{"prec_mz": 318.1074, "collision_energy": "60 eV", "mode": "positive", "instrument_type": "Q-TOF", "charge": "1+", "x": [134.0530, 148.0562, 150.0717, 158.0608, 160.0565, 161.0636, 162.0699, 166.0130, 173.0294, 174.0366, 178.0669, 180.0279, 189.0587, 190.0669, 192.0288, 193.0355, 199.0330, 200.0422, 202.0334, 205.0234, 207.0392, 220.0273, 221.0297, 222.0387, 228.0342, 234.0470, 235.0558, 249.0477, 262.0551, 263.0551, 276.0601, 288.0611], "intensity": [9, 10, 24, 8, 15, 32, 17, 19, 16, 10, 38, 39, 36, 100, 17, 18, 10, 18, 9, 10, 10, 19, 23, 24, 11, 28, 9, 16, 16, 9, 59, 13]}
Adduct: [M+H]+
Neutral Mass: 317.0998
Formula: C16H16FN3OS
Rdbe: 10
Groups: lactam, aniline nitrogen, benzene ring, pyrrolidine, thiazole, aryl fluoride
Smiles: O=C1CCc2cc(-c3csc(N4CCCC4)n3)c(F)cc2N1
